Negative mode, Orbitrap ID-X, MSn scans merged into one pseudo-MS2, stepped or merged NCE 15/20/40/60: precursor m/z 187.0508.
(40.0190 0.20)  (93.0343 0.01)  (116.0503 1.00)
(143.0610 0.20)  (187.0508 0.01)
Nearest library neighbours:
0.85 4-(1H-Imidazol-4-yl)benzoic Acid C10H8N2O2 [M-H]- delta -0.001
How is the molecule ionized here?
[M-H]-
Uncharged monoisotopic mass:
188.0586
Which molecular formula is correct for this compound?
C10H8N2O2
Fragmentation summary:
143.0610 C9H7N2-
Connectivity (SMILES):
O=C(O)c1ccnn1-c1ccccc1
